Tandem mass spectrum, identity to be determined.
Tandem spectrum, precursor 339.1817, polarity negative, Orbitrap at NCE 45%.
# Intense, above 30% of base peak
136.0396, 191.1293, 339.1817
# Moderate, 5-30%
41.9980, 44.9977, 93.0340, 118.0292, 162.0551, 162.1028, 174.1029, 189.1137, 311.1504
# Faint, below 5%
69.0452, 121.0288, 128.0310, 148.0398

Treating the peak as [M-H]- leaves a neutral of 339.1817 + 1.0073 = 340.1890 Da.
Considering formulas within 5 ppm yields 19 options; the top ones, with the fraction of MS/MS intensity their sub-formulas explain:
C14H25ClN8 -0.3 ppm, 64%
C12H21FN10O +1.7 ppm, 70%
C19H24N4O2 -2.8 ppm, 99%
C12H24N10S -4.8 ppm, 63%
Assigned: C19H24N4O2; ppm error -2.8; rings + double bonds 10.
Product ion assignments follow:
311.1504 C17H19N4O2-, loss of ethylene (C2H4)
191.1293 C10H15N4-, loss of C9H8O2
162.1028 C9H12N3-, loss of C10H11NO2
136.0396 C7H6NO2-, loss of C12H17N3
118.0292 C7H4NO-, loss of C12H19N3O
93.0340 C6H5O-, loss of C13H18N4O
41.9980 CNO-, loss of C18H23N3O; cyanate
Final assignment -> 4-(5-CYCLOPROPYL-4H-1,2,4-TRIAZOL-3-YL)-1-(2-ETHOXYBENZOYL)PIPERIDINE, C19H24N4O2, CCOc1ccccc1C(=O)N1CCC(c2nc(C3CC3)n[nH]2)CC1
